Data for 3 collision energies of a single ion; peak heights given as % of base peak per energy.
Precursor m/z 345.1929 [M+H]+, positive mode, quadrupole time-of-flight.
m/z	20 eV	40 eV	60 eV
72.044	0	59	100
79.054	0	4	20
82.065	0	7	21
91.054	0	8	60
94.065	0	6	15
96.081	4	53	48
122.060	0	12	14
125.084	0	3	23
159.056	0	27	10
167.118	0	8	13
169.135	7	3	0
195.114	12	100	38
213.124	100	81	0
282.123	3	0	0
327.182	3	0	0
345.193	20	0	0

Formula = C18H24N4O3
Smiles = Cc1ccc(-c2noc(N3CCCC(O)(CC(=O)N(C)C)C3)n2)cc1
Name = 2-{3-hydroxy-1-[3-(4-methylphenyl)-1,2,4-oxadiazol-5-yl]piperidin-3-yl}-N,N-dimethylacetamide
